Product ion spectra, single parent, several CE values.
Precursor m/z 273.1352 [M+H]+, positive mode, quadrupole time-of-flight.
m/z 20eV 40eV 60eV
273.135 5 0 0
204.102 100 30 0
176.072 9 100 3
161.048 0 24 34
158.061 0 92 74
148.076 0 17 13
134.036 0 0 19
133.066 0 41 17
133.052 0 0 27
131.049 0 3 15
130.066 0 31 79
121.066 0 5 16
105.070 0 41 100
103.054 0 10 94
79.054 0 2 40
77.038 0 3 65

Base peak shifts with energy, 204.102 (C12H14NO2+) first, then 105.070 (C8H9+) at the top of the ramp.
Molecular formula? C14H16N4O2. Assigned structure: O=C(CCn1ccnn1)N1CCc2ccc(O)cc2C1.
